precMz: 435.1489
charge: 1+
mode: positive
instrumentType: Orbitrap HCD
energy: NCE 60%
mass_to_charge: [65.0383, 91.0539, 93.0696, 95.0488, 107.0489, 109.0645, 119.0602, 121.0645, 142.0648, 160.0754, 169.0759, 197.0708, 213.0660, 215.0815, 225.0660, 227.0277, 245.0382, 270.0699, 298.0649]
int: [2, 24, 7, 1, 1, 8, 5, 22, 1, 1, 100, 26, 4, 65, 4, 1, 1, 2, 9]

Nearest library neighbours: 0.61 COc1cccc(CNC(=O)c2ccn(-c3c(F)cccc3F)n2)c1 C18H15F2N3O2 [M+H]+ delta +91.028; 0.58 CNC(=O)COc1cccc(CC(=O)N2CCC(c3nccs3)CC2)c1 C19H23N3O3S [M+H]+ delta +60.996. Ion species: [M+H]+. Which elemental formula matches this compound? C23H22N4O3S. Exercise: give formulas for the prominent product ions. 121.0645 C8H9O+, 109.0645 C7H9O+, 93.0696 C7H9+, 91.0539 C7H7+. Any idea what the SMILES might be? COc1ccccc1CNC(=O)CSc1nc2c(-c3ccccc3)c[nH]c2c(=O)n1C.
